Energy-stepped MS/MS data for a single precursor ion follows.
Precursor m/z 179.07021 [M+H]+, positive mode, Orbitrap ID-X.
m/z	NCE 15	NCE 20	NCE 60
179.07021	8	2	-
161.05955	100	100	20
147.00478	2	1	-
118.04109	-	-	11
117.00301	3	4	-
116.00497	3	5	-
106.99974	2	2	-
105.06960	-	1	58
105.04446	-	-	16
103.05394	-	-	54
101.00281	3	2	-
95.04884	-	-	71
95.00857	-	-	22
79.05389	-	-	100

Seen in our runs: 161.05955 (C10H9O2+) tops the low-energy scan, 79.05389 (C6H7+) tops the high-energy scan.
Question: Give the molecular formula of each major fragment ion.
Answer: 161.05955 C10H9O2+; 118.04109 C8H6O+; 105.06960 C8H9+; 103.05394 C8H7+; 79.05389 C6H7+
Question: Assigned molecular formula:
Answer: C10H10O3
Question: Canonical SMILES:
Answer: Cc1cc2c(c(C(=O)O)c1)OCC2
